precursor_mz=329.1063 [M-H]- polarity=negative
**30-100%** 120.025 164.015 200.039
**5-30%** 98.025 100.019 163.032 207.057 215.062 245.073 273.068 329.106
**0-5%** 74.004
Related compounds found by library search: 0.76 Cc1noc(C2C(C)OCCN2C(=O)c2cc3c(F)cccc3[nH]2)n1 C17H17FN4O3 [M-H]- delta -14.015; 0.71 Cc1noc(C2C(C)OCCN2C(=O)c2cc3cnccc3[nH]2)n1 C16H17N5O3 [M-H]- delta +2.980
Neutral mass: 330.1128
Anyone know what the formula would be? C16H15FN4O3
Structure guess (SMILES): C1CN(C(=O)c2ccc(F)c(C#N)c2)C(c2nc(C)no2)C(C)O1
Instrument: Bruker timsTOF Pro 2
Energy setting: stepped 20/40/60 eV
CCS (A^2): 169.1
